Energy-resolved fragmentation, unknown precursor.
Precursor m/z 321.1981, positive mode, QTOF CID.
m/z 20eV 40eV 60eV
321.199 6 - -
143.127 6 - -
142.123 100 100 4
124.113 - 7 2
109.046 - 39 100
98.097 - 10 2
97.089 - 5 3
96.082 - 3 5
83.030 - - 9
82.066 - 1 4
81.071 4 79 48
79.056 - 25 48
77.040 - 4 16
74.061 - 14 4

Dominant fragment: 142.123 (C8H16NO+) at low energy, 109.046 (C7H6F+) at high energy.
ADDUCT	[M+H]+
FORMULA	C18H25FN2O2
SMILES	CC(CNC(=O)N1CCOCC2(CCC2)C1)c1ccc(F)cc1
